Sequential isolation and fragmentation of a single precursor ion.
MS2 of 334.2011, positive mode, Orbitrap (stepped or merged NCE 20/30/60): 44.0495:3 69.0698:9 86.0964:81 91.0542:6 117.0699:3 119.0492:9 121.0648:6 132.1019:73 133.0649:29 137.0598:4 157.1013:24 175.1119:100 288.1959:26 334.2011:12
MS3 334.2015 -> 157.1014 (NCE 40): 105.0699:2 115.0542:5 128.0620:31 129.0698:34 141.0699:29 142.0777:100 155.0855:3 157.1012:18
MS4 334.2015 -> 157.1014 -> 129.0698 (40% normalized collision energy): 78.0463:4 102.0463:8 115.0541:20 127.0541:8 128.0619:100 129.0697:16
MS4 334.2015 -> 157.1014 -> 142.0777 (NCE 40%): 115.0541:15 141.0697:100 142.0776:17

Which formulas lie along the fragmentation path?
C19H28NO4+ -(C7H15NO4)-> C12H13+ -(C2H4)-> C10H9+
C19H28NO4+ -(C7H15NO4)-> C12H13+ -(CH3)-> C11H10+
- Adduct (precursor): [M+H]+
- What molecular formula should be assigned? C19H27NO4
- What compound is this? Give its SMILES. CCC(C)C(NC(=O)Cc1ccc2c(c1)CCC(C)(C)O2)C(=O)O
